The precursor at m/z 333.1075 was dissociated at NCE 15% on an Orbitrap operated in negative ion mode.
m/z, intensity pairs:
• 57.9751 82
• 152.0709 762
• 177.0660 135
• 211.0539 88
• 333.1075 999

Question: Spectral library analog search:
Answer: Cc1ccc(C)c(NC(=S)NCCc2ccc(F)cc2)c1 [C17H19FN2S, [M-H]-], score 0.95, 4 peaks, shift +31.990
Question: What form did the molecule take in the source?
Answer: [M-H]-
Question: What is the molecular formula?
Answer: C17H19FN2O2S
Question: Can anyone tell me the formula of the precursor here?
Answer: C17H18FN2O2S-
Question: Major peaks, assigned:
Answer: 211.0539 C9H11N2O2S-; 152.0709 C8H10NO2-; 57.9751 CNS-
Question: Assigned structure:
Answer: c1cc(F)ccc1CCNC(=S)Nc1cc(OC)cc(OC)c1
